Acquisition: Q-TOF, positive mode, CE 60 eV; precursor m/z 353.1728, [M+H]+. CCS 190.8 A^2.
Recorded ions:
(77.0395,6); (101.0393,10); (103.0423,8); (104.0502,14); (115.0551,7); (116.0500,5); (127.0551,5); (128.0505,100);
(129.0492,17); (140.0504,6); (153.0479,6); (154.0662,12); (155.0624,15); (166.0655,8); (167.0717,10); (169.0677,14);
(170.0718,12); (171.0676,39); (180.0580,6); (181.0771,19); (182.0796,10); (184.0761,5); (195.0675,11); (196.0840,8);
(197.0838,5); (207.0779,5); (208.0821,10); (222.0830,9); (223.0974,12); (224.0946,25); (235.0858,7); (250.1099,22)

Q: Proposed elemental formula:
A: C18H20N6O2
Q: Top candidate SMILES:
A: CC(C)NC(=O)OC1CN(c2cc(-c3ccccc3)nc3ncnn23)C1
Q: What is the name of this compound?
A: 1-{5-phenyl-[1,2,4]triazolo[1,5-a]pyrimidin-7-yl}azetidin-3-yl N-(propan-2-yl)carbamate
